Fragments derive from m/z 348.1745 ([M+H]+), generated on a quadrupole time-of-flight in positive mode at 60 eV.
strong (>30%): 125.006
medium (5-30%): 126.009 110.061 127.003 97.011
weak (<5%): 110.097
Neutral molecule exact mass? 347.1667. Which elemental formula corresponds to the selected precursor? C18H26N3O2S+. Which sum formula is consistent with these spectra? C18H25N3O2S. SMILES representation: Cc1ccsc1C(=O)NCC1CCN(Cc2nc(C)c(C)o2)CC1.
